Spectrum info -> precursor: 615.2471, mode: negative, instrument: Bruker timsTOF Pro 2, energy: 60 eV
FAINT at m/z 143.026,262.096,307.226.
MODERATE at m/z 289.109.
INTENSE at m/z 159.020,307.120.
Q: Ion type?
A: [2M-H]-
Q: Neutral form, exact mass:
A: 308.1273
Q: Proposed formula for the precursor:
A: C34H31N8O4-
Q: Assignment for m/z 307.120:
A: C17H15N4O2-
Q: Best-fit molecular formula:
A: C17H16N4O2
Q: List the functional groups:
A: amide, phenol, nitrile, benzene ring, pyridine, pyrrolidine
Q: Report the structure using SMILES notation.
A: N#Cc1ccc(O)c(NC(=O)c2ccc(N3CCCC3)nc2)c1
